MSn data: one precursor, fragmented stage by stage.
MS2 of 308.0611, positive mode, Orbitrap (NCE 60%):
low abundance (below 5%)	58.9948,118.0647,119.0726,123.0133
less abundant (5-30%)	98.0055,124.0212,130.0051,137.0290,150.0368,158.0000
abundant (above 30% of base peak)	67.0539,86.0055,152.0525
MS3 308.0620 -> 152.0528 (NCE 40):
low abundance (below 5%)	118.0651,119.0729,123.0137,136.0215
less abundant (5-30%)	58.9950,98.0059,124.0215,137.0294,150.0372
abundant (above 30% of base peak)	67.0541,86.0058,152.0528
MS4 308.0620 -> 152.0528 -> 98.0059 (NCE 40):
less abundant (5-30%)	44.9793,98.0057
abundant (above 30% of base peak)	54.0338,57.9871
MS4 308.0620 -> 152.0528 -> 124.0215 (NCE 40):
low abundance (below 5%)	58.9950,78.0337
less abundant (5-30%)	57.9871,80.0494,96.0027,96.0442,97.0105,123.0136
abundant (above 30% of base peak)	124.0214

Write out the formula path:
C14H15ClN3OS+ -(C6H5ClN2O)-> C8H10NS+ -(C4H6)-> C4H4NS+
C14H15ClN3OS+ -(C6H5ClN2O)-> C8H10NS+ -(C2H4)-> C6H6NS+
- Name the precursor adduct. [M+H]+
- MolecularFormula: C14H14ClN3OS
- Structural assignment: O=C(NC1(c2nccs2)CCCC1)c1ncccc1Cl
